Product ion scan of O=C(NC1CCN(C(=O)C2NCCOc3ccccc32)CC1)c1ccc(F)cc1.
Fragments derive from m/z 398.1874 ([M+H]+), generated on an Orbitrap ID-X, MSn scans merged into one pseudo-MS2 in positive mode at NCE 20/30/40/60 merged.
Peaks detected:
[54.0338, 3] [65.0386, 3] [77.0385, 5] [84.0807, 5] [91.0542, 9] [93.0698, 3] [95.0491, 12] [103.0542, 7] [120.0443, 4] [121.0647, 5] [123.0240, 3] [131.0491, 9] [148.0756, 100] [223.1244, 7] [398.1875, 4].
